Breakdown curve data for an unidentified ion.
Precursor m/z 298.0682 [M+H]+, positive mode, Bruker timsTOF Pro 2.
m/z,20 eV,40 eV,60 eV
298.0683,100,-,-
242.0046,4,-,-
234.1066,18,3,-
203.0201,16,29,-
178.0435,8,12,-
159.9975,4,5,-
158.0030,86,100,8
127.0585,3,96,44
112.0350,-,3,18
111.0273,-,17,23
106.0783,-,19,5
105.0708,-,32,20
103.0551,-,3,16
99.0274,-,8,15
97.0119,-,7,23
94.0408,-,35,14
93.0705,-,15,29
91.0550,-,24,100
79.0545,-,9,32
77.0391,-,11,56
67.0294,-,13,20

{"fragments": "203.0201 C8H11O2S2+, 158.0030 C4H4N3O2S+, 127.0585 C7H11S+, 94.0408 C4H4N3+", "formula": "C12H15N3O2S2", "smiles": "s1c(C(C)(C)C)ccc1S(=O)(=O)Nc1ncccn1"}
